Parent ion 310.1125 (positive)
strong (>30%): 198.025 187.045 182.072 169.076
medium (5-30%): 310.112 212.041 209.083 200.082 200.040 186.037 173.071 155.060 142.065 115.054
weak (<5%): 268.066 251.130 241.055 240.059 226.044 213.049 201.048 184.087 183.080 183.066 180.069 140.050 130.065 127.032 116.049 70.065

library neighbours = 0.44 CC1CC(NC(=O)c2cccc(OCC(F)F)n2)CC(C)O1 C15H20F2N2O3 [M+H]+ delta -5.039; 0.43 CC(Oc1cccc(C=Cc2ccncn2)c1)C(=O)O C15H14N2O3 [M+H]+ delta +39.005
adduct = [M+H]+
formula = C16H15N5S
fragments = 268.066 C13H10N5S+, 142.065 C10H8N+, 130.065 C9H8N+
smiles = c1(C)cc(-c2nn3c(C(C)C)nnc3s2)c2ccccc2n1
name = 2-methyl-4-[3-(propan-2-yl)[1,2,4]triazolo[3,4-b][1,3,4]thiadiazol-6-yl]quinoline
instrument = Orbitrap ID-X
collision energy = NCE 45
